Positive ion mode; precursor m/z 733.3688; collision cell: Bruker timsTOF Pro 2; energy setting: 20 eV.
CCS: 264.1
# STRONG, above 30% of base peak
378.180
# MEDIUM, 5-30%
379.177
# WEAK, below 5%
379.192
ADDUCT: [2M+Na]+
FORMULA: C20H25N3O3
